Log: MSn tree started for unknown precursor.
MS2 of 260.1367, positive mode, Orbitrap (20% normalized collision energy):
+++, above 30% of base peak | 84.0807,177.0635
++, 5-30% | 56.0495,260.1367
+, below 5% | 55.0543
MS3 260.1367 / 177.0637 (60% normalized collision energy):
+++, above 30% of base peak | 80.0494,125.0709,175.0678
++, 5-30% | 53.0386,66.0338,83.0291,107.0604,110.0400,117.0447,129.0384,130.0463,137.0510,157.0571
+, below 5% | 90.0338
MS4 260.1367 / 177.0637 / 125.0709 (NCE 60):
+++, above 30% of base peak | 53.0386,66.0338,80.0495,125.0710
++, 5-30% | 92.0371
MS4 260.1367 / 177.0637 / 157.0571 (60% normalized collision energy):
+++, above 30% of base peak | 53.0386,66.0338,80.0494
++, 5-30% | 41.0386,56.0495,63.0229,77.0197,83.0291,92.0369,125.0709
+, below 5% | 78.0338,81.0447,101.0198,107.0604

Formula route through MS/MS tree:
C12H17F3N3+, minus C5H9N gives C7H8F3N2+, minus FH gives C7H7F2N2+
{"adduct": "[M+H]+", "formula": "C12H16F3N3", "smiles": "CN(c1ccnc(C(F)(F)F)c1)C1CCNCC1"}
